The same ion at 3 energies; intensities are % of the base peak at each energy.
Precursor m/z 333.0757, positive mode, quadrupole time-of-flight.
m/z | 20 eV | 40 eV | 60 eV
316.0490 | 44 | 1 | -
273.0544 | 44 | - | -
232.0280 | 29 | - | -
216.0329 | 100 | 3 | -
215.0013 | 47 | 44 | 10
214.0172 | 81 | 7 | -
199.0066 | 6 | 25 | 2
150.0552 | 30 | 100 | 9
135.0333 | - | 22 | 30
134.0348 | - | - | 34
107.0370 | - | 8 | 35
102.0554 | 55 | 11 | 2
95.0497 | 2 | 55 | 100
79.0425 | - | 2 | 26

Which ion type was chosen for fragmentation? [M+H]+. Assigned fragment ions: 316.0490 C12H14NO7S+, 273.0544 C10H13N2O5S+, 216.0329 C8H10NO4S+, 214.0172 C8H8NO4S+, 199.0066 C8H7O4S+, 150.0552 C8H8NO2+, 134.0348 C8H6O2+, 107.0370 C6H5NO+. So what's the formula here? C12H16N2O7S. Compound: methyl (2S)-2-(3-carbamoyl-4-methoxybenzenesulfonamido)-3-hydroxypropanoate. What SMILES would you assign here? COC(=O)C(CO)NS(=O)(=O)c1ccc(OC)c(C(N)=O)c1.
